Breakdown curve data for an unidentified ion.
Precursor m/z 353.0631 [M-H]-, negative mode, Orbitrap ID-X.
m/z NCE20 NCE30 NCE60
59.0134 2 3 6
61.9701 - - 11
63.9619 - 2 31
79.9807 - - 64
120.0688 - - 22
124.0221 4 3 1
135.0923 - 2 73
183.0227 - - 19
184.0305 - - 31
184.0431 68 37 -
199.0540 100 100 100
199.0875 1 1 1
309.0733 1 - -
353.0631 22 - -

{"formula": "C15H18N2O4S2", "smiles": "CN(C)c1cccc(S(=O)(=O)NC(CC(=O)O)c2cccs2)c1"}
